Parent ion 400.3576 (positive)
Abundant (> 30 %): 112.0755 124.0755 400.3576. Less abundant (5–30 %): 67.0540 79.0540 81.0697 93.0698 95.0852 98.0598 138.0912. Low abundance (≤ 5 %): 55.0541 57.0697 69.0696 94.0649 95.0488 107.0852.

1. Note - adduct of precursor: [M+H]+
2. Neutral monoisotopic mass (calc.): 399.3501
3. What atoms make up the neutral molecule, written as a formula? C27H45NO
4. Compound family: Lipids and lipid-like molecules > Steroids and steroid derivatives
5. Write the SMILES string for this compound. C(CCC(C)C)C(C)C1CCC2C3CCC4=CC(=NO)CCC4(C)C3CCC12C
6. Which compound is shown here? Olesoxime
7. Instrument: Orbitrap ID-X
8. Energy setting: stepped or merged NCE 20/60
